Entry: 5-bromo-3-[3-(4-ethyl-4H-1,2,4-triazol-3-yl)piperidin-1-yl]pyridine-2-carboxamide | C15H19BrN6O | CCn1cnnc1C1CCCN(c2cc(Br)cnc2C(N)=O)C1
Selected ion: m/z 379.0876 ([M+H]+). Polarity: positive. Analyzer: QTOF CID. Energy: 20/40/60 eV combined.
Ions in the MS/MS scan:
strong (>30%): 96.056 [C4H6N3+] 124.087 [C6H10N3+] 150.103 [C8H12N3+] 362.061 [C15H17BrN5O+] 379.088 [C15H20BrN6O+]
medium (5-30%): 246.987 [C11H8BrN2+]
Collision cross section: 177.9
